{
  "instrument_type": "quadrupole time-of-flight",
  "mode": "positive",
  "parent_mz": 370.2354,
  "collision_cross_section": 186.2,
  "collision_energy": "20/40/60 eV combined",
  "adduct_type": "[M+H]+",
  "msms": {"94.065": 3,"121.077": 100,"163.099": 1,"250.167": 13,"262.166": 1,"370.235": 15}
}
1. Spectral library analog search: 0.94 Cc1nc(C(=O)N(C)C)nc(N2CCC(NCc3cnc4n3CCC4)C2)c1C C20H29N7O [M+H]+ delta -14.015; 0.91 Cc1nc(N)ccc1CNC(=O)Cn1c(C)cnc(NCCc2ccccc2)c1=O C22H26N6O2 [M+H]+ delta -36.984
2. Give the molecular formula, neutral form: C19H27N7O
3. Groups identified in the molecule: amide; secondary amine; pyrrolidine; imidazole; pyrimidine
4. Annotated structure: CNC(=O)c1nc(C)c(C)c(N2CCC(NCc3cnc4n3CCC4)C2)n1
